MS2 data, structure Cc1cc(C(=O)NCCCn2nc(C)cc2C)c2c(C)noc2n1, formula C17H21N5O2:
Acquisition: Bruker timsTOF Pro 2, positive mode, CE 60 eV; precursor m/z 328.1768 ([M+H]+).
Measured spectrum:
DOMINANT [30-100%]: 106.029 / 147.056 [C8H7N2O+] / 78.034 [C5H4N+] / 175.051 [C9H7N2O2+]
INTERMEDIATE [5-30%]: 109.076 [C6H9N2+] / 137.107 [C8H13N2+]
MINOR [0-5%]: 97.076 [C5H9N2+] / 119.061 [C7H7N2+]
Ion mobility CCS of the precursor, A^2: 182.3
